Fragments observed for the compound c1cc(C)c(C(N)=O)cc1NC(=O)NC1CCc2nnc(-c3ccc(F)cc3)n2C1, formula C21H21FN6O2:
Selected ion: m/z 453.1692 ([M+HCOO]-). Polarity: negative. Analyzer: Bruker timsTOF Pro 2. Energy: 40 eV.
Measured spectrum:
tall (over 30%): 149.0720	231.1047
medium (5 to 30%): 214.0781	257.0838	364.1572	407.1631
short (up to 5%): 176.0626
